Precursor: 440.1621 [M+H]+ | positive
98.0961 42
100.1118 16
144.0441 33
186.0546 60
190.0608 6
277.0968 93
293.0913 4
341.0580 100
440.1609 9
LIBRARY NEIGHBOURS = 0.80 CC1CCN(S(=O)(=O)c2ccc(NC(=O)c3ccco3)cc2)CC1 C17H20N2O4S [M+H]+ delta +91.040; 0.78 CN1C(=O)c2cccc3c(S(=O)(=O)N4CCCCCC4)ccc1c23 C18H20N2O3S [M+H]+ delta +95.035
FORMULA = C23H25N3O4S
FRAGMENTS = 341.0580 C17H13N2O4S+, 277.0968 C17H13N2O2+, 144.0441 C9H6NO+, 100.1118 C6H14N+, 98.0961 C6H12N+
SMILES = Cc1onc(-c2ccccc2)c1C(=O)Nc1ccc(S(=O)(=O)N2CCC(C)CC2)cc1
INSTRUMENT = Orbitrap ID-X
COLLISION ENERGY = NCE 30
